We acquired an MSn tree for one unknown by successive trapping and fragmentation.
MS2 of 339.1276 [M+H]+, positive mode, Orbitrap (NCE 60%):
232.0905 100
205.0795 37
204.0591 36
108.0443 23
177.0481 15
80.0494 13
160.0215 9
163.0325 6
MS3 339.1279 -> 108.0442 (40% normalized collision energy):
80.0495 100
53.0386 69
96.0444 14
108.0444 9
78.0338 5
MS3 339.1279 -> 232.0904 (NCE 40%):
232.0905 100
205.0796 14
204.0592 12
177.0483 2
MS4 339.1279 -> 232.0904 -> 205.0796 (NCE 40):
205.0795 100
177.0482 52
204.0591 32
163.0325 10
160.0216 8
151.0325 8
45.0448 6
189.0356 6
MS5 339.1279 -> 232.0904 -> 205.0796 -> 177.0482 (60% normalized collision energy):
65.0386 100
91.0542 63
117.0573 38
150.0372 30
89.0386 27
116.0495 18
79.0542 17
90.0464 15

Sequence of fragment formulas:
C18H19N4OS+ -(C12H13N3S)-> C6H6NO+
C18H19N4OS+ -(C6H5NO)-> C12H14N3S+ -(CHN)-> C11H13N2S+ -(C2H4)-> C9H9N2S+
1. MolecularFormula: C18H18N4OS
2. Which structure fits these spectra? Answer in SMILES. c1cnc2c(c1)CN(c1ncnc3sc4c(c13)CCCC4)CCO2
